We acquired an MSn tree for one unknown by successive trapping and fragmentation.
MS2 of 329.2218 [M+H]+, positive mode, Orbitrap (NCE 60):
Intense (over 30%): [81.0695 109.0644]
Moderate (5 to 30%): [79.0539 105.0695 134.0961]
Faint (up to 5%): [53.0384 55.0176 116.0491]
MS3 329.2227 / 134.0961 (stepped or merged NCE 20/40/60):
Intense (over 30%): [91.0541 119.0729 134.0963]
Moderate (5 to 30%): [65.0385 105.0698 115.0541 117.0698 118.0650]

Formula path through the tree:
C20H29N2O2+, minus C11H17NO2 gives C9H12N+
- What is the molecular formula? C20H28N2O2
- Output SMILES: Cc1cccc(C(CNC(=O)C2C3CCCC32)N2CCOCC2)c1
